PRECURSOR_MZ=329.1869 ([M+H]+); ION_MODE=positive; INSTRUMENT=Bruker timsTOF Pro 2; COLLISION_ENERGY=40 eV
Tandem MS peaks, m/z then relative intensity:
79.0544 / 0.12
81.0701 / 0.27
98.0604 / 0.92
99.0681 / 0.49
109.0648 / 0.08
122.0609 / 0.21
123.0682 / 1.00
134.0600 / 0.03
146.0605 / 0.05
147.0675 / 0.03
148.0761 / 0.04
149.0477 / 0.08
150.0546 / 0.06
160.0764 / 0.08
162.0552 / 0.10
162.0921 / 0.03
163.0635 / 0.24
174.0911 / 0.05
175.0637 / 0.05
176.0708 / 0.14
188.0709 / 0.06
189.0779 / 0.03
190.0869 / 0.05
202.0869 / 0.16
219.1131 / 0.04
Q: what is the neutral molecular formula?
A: C19H24N2O3
Q: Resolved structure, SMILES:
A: C1(Oc2ccc(NC(=O)C3CC3C3CC3)c(C)c2)CCN(C)C1=O
